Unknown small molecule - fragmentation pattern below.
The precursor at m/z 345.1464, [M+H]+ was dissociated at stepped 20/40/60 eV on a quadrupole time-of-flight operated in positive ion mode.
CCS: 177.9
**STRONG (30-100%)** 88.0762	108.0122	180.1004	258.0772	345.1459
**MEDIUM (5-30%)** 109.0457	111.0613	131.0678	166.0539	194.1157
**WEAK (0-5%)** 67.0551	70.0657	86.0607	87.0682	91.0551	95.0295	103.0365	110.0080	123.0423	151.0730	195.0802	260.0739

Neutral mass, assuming [M+H]+: 345.1464 - 1.0073 = 344.1391 Da.
70 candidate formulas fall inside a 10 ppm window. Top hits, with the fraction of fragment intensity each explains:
C11H17F5N6O +2.1 ppm, 98%
C13H23F3N2O3S +2.8 ppm, 98%
C14H16F4N6 +5.4 ppm, 98%
Although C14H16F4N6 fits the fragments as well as C13H23F3N2O3S does, the formula is C13H23F3N2O3S (+2.8 ppm, RDBE 2).
Going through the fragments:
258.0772 C9H15F3NO2S+, loss of morpholine (C4H9NO)
194.1157 C9H15F3N+, loss of C4H9NO3S
180.1004 C8H13F3N+, loss of C5H11NO3S
166.0539 C5H12NO3S+, loss of C8H12F3N
131.0678 C7H9F2+, loss of C6H15FN2O3S
108.0122 C2H6NO2S+, loss of C11H18F3NO
88.0762 C4H10NO+, loss of C9H14F3NO2S
Fragments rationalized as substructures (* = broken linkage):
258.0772 *S(=O)(=O)CCNC1CCC(C(F)(F)F)CC1
194.1157 *CCNC1CCC(C(F)(F)F)CC1
180.1004 *CNC1CCC(C(F)(F)F)CC1
166.0539 *CS(=O)(=O)N1CCOCC1
Formula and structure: C13H23F3N2O3S; O=S(=O)(CCNC1CCC(C(F)(F)F)CC1)N1CCOCC1
Stereo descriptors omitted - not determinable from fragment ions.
